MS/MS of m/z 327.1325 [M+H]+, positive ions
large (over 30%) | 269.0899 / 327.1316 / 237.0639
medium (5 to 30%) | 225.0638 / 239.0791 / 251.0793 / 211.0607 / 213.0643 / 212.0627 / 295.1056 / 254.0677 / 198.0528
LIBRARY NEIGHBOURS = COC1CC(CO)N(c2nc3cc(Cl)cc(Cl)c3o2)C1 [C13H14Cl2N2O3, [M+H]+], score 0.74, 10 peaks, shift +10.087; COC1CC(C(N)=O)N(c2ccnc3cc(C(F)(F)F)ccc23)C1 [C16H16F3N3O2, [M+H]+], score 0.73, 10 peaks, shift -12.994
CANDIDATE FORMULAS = C16H17F3N2O2 (+3.1 ppm), C18H24ClFS (-5.8 ppm), C19H16F2N2O (+6.6 ppm), C15H19FN2O5 (-7.9 ppm); 53 CHNOPSFCl formulas within 10 ppm
FORMULA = C16H17F3N2O2
FRAGMENTS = 269.0899 C13H12F3N2O+, 237.0639 C12H8F3N2+, 225.0638 C11H8F3N2+
RDBE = 8
NAME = [(2S,4R)-4-methoxy-1-[7-(trifluoromethyl)quinolin-4-yl]pyrrolidin-2-yl]methanol
SMILES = C1(OC)CC(CO)N(c2ccnc3cc(C(F)(F)F)ccc23)C1
INSTRUMENT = Bruker timsTOF Pro 2
COLLISION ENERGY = 40 eV
CCS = 170.7
